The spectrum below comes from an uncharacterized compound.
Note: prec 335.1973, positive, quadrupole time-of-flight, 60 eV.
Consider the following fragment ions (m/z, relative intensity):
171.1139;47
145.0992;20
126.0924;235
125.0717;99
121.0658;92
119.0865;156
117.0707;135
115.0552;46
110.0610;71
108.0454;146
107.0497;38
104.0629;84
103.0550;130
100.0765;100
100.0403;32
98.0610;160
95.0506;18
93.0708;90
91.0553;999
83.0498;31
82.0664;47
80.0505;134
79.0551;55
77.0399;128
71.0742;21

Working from [M+H]+: M = 335.1973 - 1.0073 = 334.1900 Da.
Within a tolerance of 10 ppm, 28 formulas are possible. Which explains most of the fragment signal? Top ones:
C18H26N2O4 +2.3 ppm, 92%
C16H23FN6O -5.1 ppm, 90%
C12H27N6O3P +5.4 ppm, 87%
Tied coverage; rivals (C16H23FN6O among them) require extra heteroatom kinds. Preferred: C18H26N2O4, +2.3 ppm, RDBE 7.
MS2 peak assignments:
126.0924 C7H12NO+, loss of C11H15NO3
119.0865 C9H11+, loss of C9H16N2O4
108.0454 C6H6NO+, loss of C12H21NO3
98.0610 C5H8NO+, loss of C13H19NO3
91.0553 C7H7+, loss of C11H20N2O4; benzyl/tropylium
Best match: CC(Oc1cccc(C(C)C)c1)C(=O)N1CCC(O)(C(N)=O)CC1 [C18H26N2O4]
